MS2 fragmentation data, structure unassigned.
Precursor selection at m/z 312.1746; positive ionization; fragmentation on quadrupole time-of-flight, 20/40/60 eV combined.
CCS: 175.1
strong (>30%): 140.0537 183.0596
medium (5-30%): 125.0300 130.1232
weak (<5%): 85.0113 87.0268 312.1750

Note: [M+H]+ assumed; M = 312.1746 - 1.0073 = 311.1673 Da.
At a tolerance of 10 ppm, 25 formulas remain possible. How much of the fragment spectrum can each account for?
C15H25N3O2S +1.8 ppm, 100%
C8H22FN9OS +6.8 ppm, 71%
C13H24F3N3S +9.7 ppm, 60%
C10H23F2N7S -9.8 ppm, 60%
Formula C15H25N3O2S matches the most product ion signal (+1.8 ppm, 5 rings plus double bonds).
Formulas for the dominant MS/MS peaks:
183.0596 C8H11N2OS+, loss of C7H15NO
140.0537 C7H10NS+, loss of C8H16N2O2
130.1232 C7H16NO+, loss of C8H10N2OS
125.0300 C6H7NS+, loss of C9H19N2O2
Substructures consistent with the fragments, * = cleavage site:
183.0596 *C(=O)NC(C)c1ncc(CC)s1
140.0537 *C(C)c1ncc(CC)s1
130.1232 *N1CCOC(C)(CC)C1
Record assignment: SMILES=CCc1cnc(C(C)NC(=O)N2CCOC(C)(CC)C2)s1; formula=C15H25N3O2S
